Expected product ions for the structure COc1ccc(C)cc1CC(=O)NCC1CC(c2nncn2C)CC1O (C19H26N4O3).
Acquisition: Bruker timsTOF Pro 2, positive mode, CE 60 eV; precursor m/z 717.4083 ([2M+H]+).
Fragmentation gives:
Big peaks (>30%): [162.104 / 179.130 / 197.140 / 359.209]
Mid-size peaks (5-30%): [135.082 / 180.114 / 341.197]
